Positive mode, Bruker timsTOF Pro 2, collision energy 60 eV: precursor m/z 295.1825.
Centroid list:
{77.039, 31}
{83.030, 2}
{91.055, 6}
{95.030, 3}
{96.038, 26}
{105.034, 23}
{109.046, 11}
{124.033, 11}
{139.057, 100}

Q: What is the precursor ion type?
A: [M+H]+
Q: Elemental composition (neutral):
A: C16H23FN2O2
Q: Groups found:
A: amide, methoxy, tertiary amine, benzene ring, aryl fluoride
Q: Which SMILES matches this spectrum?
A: COc1ccc(CN2CCCC(CC(N)=O)CC2)cc1F
